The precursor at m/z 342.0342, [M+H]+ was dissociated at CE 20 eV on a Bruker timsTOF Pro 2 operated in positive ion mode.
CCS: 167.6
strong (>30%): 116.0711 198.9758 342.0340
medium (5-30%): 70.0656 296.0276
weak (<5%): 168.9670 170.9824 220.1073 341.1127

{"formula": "C14H16BrNO4", "fragments": "296.0276 C13H15BrNO2+; 198.9758 C8H8BrO+; 116.0711 C5H10NO2+; 70.0656 C4H8N+", "groups": "carboxylic acid; amide; methoxy; benzene ring; pyrrolidine; aryl bromide", "smiles": "COc1ccc(Br)cc1CC(=O)N1CCCC1C(=O)O"}
